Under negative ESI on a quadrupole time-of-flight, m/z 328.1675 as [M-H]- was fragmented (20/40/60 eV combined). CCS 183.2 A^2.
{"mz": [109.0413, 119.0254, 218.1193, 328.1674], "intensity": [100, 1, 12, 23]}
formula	C18H23N3O3
groups	amide; pyridine
smiles	N(CC(=O)Nc1ncccc1O)C(=O)C12CC3CC(CC(C3)C1)C2
name	2-[(adamantan-1-yl)formamido]-N-(3-hydroxypyridin-2-yl)acetamide
